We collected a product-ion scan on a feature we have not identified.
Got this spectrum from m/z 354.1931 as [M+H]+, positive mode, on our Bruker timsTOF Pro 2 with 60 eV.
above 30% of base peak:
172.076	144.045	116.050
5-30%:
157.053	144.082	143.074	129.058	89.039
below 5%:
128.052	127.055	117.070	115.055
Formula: C19H23N5O2
Smiles: CCn1cc(C(=O)N2CC(OC)C(c3cn(C)nn3)C2)c2ccccc21
